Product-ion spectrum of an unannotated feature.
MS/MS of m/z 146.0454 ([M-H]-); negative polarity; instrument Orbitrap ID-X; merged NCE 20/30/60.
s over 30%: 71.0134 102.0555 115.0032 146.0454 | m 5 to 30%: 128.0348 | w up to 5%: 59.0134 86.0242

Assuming [M-H]-, subtracting the adduct gives 146.0454 + 1.0073 = 147.0527 Da for the neutral.
Only C5H9NO4 fits within 5 ppm (-3.3 ppm, RDBE 2).
Product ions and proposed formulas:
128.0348 C5H6NO3-, loss of water (H2O)
115.0032 C4H3O4-, loss of methylamine (CH5N)
102.0555 C4H8NO2-, loss of carbon dioxide (CO2)
71.0134 C3H3O2-, loss of glycine (C2H5NO2)
59.0134 C2H3O2-, loss of C3H5NO2; acetate or sugar cross-ring ion
Candidate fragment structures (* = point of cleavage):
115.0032 *C(CC(=O)O)C(=O)O
59.0134 *CC(=O)O
Which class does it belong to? Amino acids, peptides, and analogues
Spectrum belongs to N-methyl-D-aspartic acid (C5H9NO4); structure given as CNC(CC(=O)O)C(=O)O.
